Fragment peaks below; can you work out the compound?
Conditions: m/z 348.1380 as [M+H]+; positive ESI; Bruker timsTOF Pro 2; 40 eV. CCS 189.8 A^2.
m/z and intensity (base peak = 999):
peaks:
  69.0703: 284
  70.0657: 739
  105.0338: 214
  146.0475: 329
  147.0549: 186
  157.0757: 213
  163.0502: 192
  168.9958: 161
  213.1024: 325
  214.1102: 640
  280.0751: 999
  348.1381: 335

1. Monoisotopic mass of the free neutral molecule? 347.1304
2. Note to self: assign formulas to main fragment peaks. 280.0751 C12H14N3O3S+; 214.1102 C13H14N2O+; 70.0657 C4H8N+
3. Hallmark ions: 70.0657 = pyrrolinium (proline/pyrrolidine immonium)
4. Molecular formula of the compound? C17H21N3O3S
5. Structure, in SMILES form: C=CC(C)(C)c1nnc(-c2cccc(S(=O)(=O)N3CCCC3)c2)o1
